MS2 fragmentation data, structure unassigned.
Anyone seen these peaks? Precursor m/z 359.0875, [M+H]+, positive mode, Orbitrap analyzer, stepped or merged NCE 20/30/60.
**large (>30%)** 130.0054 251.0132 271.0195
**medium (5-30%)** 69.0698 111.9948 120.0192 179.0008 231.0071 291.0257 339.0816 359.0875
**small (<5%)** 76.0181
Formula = C15H14ClF3N4O
Smiles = O=C(NC1CCCC1)c1cnn(-c2ncccc2Cl)c1C(F)(F)F
